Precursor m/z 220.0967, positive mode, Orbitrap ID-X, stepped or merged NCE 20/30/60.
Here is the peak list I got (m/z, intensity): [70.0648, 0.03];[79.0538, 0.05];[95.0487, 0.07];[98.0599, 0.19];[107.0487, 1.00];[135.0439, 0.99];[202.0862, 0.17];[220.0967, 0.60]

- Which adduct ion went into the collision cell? [M+H]+
- Observed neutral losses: H2O (water) to 202.0862
- Predicted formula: C12H13NO3
- Number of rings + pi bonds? 7
- Structural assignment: O=C(O)c1ccc(CN2CCCC2=O)cc1
